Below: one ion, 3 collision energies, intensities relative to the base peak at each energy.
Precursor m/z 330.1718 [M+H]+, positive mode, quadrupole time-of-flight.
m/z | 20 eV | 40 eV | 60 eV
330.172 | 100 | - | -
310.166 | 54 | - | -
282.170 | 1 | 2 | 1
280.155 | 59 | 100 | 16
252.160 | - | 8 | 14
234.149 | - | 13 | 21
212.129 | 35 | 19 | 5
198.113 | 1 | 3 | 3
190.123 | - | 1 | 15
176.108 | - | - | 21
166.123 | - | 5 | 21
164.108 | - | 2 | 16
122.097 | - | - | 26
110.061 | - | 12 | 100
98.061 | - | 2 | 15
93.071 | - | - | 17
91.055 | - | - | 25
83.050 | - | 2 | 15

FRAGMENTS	310.166 C16H24NO5+; 234.149 C14H20NO2+; 190.123 C12H16NO+; 176.108 C8H15FNO2+; 98.061 C5H8NO+; 91.055 C4H8FO+; 83.050 C5H7O+
FORMULA	C16H24FNO5
SMILES	O=C(O)C1CCC(C2CCN(C(=O)C3(F)CCOCC3)CC2)O1
NAME	(2R,5S)-5-[1-(4-fluorooxane-4-carbonyl)piperidin-4-yl]oxolane-2-carboxylic acid
